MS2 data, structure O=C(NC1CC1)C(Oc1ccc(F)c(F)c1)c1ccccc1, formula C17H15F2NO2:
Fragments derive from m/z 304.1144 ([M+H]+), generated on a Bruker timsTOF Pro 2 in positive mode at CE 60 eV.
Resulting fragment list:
dominant (30-100%)	103.0542 [C8H7+] / 151.0541 / 170.0532 [C12H7F+] / 171.0606 [C12H8F+]
intermediate (5-30%)	77.0383 [C6H5+] / 91.0538 [C7H7+] / 113.0171 / 127.0542 / 128.0616 / 141.0699 / 151.0339 / 169.0449 [C12H6F+] / 199.0534 / 201.0507 [C13H7F2+] / 204.0379 / 204.0433 / 217.0454
CCS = 167.6
